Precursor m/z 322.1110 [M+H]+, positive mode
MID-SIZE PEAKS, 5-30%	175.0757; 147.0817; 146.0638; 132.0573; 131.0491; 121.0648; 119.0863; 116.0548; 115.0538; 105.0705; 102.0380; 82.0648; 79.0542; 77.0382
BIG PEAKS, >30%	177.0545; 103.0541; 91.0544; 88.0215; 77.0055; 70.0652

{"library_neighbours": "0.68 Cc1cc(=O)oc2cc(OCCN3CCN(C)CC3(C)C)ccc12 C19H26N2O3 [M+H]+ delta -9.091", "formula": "C16H19NO4S", "smiles": "Cc1cc(=O)oc2cc(OCCN3CCS(=O)CC3)ccc12", "name": "4-{2-[(4-methyl-2-oxo-2H-chromen-7-yl)oxy]ethyl}-1lambda4-thiomorpholin-1-one", "instrument": "Bruker timsTOF Pro 2", "collision_energy": "60 eV", "ccs": "181.9"}
